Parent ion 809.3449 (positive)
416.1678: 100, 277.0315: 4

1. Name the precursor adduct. [2M+Na]+
2. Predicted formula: C19H22F3N5O
3. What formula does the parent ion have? C38H44F6N10NaO2+
4. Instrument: Bruker timsTOF Pro 2
5. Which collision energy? 40 eV
6. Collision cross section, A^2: 266.4
